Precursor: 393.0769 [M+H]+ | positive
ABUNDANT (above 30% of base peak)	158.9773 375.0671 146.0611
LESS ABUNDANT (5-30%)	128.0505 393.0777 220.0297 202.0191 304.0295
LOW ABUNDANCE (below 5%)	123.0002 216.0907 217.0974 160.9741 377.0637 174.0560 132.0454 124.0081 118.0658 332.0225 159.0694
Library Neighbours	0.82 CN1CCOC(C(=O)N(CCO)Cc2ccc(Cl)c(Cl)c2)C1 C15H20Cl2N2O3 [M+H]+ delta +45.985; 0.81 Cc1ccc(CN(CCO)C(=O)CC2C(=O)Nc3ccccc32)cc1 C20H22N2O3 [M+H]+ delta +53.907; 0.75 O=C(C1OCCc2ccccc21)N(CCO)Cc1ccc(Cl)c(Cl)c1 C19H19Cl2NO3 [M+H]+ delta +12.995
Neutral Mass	392.0694
Formula	C19H18Cl2N2O3
Precursor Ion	C19H19Cl2N2O3+
Smiles	O=C1Nc2ccccc2C1CC(=O)N(CCO)Cc1ccc(Cl)c(Cl)c1
Instrument	Bruker timsTOF Pro 2
Collision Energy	20/40/60 eV combined
Ccs	192.5
